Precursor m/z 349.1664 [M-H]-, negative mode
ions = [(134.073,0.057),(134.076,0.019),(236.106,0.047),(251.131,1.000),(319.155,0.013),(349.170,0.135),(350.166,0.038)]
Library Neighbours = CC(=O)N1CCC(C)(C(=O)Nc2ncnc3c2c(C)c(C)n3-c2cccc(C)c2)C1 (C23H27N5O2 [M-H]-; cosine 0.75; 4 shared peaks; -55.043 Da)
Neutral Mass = 350.1743
Formula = C20H22N4O2
Fragments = 251.131 C15H15N4-
Groups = amide, benzene ring, pyrimidine
Smiles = C(=O)(Nc1ncnc2c1c(C)c(C)n2-c1cccc(C)c1)C1CCOC1
Instrument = Bruker timsTOF Pro 2
Collision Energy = 40 eV
Ccs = 196.6
